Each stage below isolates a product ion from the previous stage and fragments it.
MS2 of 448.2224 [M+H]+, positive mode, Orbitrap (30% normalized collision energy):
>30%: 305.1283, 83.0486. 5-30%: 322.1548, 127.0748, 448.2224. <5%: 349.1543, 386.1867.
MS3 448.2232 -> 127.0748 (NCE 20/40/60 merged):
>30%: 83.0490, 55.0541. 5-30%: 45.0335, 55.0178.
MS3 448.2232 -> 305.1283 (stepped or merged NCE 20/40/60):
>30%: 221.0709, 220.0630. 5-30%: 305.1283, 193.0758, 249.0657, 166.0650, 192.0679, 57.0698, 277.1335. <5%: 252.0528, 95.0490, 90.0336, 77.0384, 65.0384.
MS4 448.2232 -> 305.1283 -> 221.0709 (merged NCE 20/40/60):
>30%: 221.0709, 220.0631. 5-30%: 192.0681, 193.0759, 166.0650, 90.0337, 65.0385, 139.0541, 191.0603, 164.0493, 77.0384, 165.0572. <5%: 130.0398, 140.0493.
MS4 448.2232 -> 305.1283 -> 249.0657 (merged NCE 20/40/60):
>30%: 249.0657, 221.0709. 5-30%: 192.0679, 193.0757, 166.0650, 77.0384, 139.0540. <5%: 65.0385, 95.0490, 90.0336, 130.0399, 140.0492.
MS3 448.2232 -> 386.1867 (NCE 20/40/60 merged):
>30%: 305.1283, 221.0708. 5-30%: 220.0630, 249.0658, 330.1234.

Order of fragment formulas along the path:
C26H30N3O4+ -(C19H19N3O2)-> C7H11O2+
C26H30N3O4+ -(C7H13NO2)-> C19H17N2O2+ -(C5H8O)-> C14H9N2O+
C26H30N3O4+ -(C7H13NO2)-> C19H17N2O2+ -(C4H8)-> C15H9N2O2+
C26H30N3O4+ -(C2H6O2)-> C24H24N3O2+
Q: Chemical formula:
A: C26H29N3O4
Q: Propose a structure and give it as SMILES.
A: n1c(-c2ccc(C(=O)N3CCC4(CC3)OCCO4)cc2)c(=O)n(CC(C)C)c2ccccc12
Q: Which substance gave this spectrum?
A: 3-(4-{1,4-DIOXA-8-AZASPIRO[4.5]DECANE-8-CARBONYL}PHENYL)-1-(2-METHYLPROPYL)-1,2-DIHYDROQUINOXALIN-2-ONE
